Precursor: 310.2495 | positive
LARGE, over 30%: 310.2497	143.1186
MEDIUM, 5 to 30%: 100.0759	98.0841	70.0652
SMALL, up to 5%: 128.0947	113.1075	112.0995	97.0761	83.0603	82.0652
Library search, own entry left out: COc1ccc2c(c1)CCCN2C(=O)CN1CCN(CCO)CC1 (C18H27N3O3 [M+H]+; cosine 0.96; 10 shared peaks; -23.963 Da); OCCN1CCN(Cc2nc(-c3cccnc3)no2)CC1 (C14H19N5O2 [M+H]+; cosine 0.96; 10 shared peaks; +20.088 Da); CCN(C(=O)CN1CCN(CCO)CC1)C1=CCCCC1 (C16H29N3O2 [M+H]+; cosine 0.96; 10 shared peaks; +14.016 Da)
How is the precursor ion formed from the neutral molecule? [M+H]+
MolecularFormula: C17H31N3O2
Give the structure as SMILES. C1CN(CCO)CCN1CC(=O)N(CCC)C1=CCCCC1
Instrument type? Bruker timsTOF Pro 2
Collision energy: stepped 20/40/60 eV
Collision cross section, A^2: 181.4
